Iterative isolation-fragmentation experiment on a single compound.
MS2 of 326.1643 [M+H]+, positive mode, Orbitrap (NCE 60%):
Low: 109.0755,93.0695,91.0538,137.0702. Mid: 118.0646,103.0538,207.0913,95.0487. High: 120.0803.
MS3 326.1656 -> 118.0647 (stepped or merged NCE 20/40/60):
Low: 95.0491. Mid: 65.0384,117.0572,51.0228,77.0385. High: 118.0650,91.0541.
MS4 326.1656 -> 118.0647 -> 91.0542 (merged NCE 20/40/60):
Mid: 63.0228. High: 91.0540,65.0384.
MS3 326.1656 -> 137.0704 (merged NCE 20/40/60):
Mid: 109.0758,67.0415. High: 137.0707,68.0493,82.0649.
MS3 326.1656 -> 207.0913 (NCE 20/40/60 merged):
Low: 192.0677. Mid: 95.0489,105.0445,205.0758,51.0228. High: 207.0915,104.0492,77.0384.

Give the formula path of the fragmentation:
C22H20N3+ -(C14H12N2)-> C8H8N+ -(CHN)-> C7H7+
C22H20N3+ -(C8H9N)-> C14H11N2+
Q: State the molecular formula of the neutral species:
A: C22H19N3
Q: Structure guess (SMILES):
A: C1(c2ccc(C#N)cc2)N(c2ccccc2)CCN1c1ccccc1
